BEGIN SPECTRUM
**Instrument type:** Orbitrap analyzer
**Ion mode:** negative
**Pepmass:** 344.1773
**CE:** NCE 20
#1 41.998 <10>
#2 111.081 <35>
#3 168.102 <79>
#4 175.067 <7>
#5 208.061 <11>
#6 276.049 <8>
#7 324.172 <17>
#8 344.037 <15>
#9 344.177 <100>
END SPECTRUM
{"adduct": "[M-H]-", "formula": "C19H24FN3O2", "smiles": "Cn1cc(-c2ccc(F)c(C(=O)NCC3(C)CCCCC3O)c2)cn1"}
